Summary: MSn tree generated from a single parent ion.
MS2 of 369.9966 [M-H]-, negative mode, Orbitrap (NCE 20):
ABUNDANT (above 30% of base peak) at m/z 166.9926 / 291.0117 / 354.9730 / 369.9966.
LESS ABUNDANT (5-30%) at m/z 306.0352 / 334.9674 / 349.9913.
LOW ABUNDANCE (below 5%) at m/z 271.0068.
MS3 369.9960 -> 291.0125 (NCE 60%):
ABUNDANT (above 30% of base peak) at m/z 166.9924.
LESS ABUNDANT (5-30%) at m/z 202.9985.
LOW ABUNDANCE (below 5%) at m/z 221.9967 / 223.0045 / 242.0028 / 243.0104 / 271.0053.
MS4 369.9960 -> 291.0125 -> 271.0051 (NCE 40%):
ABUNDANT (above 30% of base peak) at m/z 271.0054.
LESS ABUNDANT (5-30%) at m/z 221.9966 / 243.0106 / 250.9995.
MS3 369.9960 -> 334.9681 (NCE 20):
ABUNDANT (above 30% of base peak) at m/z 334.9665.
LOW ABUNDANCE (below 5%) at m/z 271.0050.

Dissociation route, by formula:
C13H6F6NO3S- -(CH4F)-> C12H2F5NO3S-
- Molecular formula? C13H7F6NO3S
- Which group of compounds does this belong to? Benzene and substituted derivatives / Sulfanilides
- Deduced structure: COc1ccc(NS(=O)(=O)c2c(F)c(F)c(F)c(F)c2F)cc1F
- Molecule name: Batabulin
